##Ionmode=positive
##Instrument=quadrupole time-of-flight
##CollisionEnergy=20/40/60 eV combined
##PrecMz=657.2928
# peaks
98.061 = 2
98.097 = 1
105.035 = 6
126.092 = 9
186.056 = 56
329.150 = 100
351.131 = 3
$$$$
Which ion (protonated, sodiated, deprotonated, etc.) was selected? [2M+H]+. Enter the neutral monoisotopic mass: 328.1423. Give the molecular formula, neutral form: C18H20N2O4. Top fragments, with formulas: 329.150 C18H21N2O4+; 186.056 C11H8NO2+; 126.092 C7H12NO+. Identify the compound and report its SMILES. C(C)N1CC(COC(=O)c2c(C)noc2-c2ccccc2)CC1=O.
